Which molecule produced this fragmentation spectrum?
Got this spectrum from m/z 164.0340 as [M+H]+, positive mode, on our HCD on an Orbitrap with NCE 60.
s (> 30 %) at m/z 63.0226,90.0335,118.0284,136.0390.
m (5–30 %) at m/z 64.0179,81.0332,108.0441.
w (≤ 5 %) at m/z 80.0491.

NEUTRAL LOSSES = CO (carbon monoxide) to 136.0390, CH2O2 (formic acid (or H2O + CO)) to 118.0284
FORMULA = C8H5NO3
SMILES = O=C(O)c1nccc2occc12
NAME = furo[3,2-c]pyridine-4-carboxylic acid
